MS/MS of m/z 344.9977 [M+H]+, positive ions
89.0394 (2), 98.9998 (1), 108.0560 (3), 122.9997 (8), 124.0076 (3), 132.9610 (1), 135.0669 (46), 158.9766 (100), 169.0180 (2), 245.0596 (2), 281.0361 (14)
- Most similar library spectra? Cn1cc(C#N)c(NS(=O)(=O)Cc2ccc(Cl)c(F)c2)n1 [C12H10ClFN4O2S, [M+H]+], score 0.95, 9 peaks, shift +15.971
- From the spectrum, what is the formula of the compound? C12H10Cl2N4O2S
- Give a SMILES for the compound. Cn1cc(C#N)c(NS(=O)(=O)Cc2ccc(Cl)cc2Cl)n1
- Which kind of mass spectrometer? Bruker timsTOF Pro 2
- Energy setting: stepped 20/40/60 eV
- CCS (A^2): 167.8
